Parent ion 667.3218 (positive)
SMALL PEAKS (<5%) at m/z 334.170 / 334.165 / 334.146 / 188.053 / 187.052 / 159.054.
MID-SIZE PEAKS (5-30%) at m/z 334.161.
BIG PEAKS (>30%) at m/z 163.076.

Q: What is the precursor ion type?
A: [2M+H]+
Q: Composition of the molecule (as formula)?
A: C18H23NO5
Q: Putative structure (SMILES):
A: C12(C(=O)O)CCOCC1CN(C(=O)c1cc(C)c(OC)c(C)c1)C2
Q: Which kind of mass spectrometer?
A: Bruker timsTOF Pro 2
Q: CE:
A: 60 eV
Q: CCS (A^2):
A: 256.6
